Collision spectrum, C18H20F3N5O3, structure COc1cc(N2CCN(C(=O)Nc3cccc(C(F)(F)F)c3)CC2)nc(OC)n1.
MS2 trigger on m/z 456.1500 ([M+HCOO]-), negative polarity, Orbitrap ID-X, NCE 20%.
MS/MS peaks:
intense [over 30%]: 410.1438 [C18H19F3N5O3-]
moderate [5 to 30%]: 160.0370 223.1191 [C10H15N4O2-]
